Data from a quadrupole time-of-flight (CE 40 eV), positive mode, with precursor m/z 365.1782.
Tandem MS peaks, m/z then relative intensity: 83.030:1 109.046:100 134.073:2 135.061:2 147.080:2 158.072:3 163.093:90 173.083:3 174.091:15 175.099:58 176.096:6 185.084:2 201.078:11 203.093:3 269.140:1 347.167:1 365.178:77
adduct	[M+H]+
neutral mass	364.1699
candidate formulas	C18H22F2N4O2 (-0.4 ppm), C11H22F2N10S (-2.3 ppm), C21H21FN4O (+2.7 ppm), C14H29N4O3PS (+3.1 ppm); 65 CHNOPSFCl formulas within 10 ppm
formula	C21H21FN4O
diagnostic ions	109.046 = fluorobenzyl
smiles	Cc1nc(-c2cccc(NC(=O)C3(c4cccc(F)c4)CCCC3)c2)n[nH]1
